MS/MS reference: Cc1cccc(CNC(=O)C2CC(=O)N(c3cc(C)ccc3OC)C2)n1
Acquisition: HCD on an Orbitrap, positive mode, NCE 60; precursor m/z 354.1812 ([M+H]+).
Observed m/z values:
79.0540 12
95.0491 3
105.0698 4
106.0650 19
107.0728 13
117.0572 4
121.0648 2
122.0964 5
123.0917 3
124.0756 65
132.0807 4
134.0599 36
135.0678 100
144.0810 2
150.0913 53
163.0633 2
176.1074 3
177.1026 3
205.0975 7
